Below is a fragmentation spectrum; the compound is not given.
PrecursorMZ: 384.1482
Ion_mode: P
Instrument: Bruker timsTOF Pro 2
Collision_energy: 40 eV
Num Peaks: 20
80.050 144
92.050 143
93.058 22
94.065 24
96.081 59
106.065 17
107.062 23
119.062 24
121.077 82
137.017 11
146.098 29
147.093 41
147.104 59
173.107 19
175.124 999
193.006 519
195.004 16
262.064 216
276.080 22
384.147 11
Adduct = [M+H]+
Formula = C21H22ClN3O2
Smiles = Cc1c(C(=O)NC2CCN(Cc3ccncc3)CC2)oc2ccc(Cl)cc12
